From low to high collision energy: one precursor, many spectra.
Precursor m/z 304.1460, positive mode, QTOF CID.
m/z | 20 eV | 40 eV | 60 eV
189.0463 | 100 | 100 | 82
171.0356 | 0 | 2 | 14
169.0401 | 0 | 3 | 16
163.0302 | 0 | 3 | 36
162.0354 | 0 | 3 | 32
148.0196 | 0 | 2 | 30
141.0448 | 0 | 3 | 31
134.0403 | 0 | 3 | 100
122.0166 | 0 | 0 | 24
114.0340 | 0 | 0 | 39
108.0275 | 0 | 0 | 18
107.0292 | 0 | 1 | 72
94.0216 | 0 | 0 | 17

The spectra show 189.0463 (C10H6FN2O+) as the strongest signal at low energy, with 134.0403 (C8H5FN+) taking its place at high energy.
Which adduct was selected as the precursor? [M+H]+. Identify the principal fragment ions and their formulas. 189.0463 C10H6FN2O+, 171.0356 C10H4FN2+, 169.0401 C10H5N2O+, 162.0354 C9H5FNO+, 148.0196 C8H3FNO+, 141.0448 C9H5N2+, 134.0403 C8H5FN+, 107.0292 C7H4F+. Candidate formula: C16H18FN3O2. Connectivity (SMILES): O=C(NCCC1CCOC1)c1c(F)cccc1-n1cccn1.
